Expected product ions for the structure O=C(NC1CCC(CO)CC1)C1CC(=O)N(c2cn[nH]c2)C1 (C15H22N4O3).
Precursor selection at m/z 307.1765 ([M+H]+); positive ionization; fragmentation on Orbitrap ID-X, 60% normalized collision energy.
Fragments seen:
ABUNDANT [> 30 %] at m/z 67.054, 96.056.
LESS ABUNDANT [5–30 %] at m/z 55.054, 93.070, 95.086, 100.040, 150.067.
LOW ABUNDANCE [≤ 5 %] at m/z 42.034.
